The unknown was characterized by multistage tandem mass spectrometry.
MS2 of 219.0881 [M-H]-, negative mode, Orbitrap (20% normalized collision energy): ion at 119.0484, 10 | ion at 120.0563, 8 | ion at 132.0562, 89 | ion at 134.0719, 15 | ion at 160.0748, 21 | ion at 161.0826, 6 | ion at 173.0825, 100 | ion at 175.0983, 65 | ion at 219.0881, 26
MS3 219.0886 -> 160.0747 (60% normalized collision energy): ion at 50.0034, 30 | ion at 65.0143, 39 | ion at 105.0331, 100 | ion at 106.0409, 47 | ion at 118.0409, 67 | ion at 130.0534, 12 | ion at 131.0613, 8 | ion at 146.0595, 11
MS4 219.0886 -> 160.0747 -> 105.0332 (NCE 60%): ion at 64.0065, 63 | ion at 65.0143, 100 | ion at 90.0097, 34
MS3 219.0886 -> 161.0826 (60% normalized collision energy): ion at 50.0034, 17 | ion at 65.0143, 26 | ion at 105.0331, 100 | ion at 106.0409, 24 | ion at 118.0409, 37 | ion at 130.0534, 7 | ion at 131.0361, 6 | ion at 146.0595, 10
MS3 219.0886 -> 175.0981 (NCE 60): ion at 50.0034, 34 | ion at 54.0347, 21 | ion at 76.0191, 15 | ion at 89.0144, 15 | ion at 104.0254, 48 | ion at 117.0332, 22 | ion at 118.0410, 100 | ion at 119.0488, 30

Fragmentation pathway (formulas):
C10H11N4O2- -(C2H3O2)-> C8H8N4- -(C3H5N)-> C5H3N3-
C10H11N4O2- -(C2H2O2)-> C8H9N4-
C10H11N4O2- -(CO2)-> C9H11N4-
FORMULA: C10H12N4O2
SMILES: O=C(O)Cn1ccc(-c2cn(C)nc2C)n1
